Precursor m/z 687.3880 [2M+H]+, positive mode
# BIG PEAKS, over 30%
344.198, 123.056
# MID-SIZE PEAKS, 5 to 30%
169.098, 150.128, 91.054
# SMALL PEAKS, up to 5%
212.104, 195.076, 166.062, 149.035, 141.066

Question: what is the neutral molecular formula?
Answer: C19H25N3O3
Question: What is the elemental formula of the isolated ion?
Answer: C38H51N6O6+
Question: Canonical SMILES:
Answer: c1c(NC(=O)NC(C)CCc2ccccc2)cn(C)c1C(=O)OCC
Question: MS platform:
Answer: Bruker timsTOF Pro 2
Question: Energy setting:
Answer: 20/40/60 eV combined
Question: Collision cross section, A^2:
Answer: 269.9
